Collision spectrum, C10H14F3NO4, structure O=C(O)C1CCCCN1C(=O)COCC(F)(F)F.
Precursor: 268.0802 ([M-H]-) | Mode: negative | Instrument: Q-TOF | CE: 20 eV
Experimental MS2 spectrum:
[90.9993, 17]; [99.0052, 3]; [128.0713, 21] C6H10NO2-; [136.0765, 18] C8H10NO-; [140.0708, 2] C7H10NO2-; [164.0717, 10] C9H10NO2-; [168.0664, 18] C8H10NO3-; [184.0779, 2] C9H11FNO2-; [204.0836, 14] C9H12F2NO2-; [268.0798, 100] C10H13F3NO4-
CCS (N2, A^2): 164.6
